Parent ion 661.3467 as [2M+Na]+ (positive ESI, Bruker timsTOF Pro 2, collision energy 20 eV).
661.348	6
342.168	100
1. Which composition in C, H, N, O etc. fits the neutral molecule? C18H25NO4
2. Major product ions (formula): 342.168 C18H25NNaO4+
